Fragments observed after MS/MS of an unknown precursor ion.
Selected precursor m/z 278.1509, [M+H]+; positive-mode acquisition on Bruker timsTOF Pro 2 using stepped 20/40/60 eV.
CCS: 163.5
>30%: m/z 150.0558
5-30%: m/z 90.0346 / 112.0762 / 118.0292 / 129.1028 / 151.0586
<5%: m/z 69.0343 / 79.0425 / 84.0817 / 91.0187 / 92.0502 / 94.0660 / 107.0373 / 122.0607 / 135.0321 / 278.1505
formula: C14H19N3O3
smiles: COc1ccc(CC(=O)NCCN2CCCC2=O)nc1
name: 2-(5-methoxypyridin-2-yl)-N-[2-(2-oxopyrrolidin-1-yl)ethyl]acetamide
